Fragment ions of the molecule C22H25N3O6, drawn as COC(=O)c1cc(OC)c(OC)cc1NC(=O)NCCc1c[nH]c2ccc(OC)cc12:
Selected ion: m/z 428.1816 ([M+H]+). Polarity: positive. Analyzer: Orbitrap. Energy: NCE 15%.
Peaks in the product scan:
Large	212.0919 [C10H14NO4+], 180.0657 [C9H10NO3+]
Medium	217.0974 [C12H13N2O2+], 174.0906
Small	191.1181 [C11H15N2O+], 173.0838 [C11H11NO+]
